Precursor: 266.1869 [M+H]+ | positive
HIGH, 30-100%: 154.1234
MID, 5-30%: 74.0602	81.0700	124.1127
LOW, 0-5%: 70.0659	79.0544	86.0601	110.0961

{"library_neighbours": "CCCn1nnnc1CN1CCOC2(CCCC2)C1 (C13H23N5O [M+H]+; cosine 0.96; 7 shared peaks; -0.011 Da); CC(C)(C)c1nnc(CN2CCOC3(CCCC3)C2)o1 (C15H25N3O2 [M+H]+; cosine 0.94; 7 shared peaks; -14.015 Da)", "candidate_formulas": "C7H23N9S (-0.3 ppm), C14H23N3O2 (+2.2 ppm), C12H28NO3P (-4.0 ppm), C9H24ClN7 (+5.5 ppm), C7H20FN9O (+8.1 ppm); 7 CHNOPSFCl formulas within 10 ppm", "formula": "C14H23N3O2", "fragments": "154.1234 C9H16NO+; 124.1127 C8H14N+; 81.0700 C6H9+; 79.0544 C6H7+; 74.0602 C3H8NO+", "smiles": "CC(C)c1nnc(CN2CCOC3(CCCC3)C2)o1", "instrument": "Bruker timsTOF Pro 2", "collision_energy": "40 eV", "ccs": "167.1"}
